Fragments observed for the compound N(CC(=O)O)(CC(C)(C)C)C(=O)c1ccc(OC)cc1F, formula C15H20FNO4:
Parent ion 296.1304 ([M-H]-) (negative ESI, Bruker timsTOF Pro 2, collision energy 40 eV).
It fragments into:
HIGH [>30%]: 146.0246 [C8H4NO2-]	160.0405 [C9H6NO2-]	161.0481 [C9H7NO2-]
MID [5-30%]: 105.0344 [C7H5O-]	125.0402	179.0396 [C9H6FNO2-]	202.0876 [C12H12NO2-]	217.1110 [C13H15NO2-]
Collision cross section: 242.5
